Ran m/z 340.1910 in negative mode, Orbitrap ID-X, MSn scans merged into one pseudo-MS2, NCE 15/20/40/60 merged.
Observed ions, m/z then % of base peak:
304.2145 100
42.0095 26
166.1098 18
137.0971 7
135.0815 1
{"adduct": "[M+Cl]-", "neutral_mass": "305.2216", "formula": "C16H27N5O", "fragments": "304.2145 C16H26N5O-, 166.1098 C7H12N5-, 137.0971 C9H13O-", "smiles": "CC1CCCCC1CC(=O)N1CCCC(Cc2nn[nH]n2)C1"}
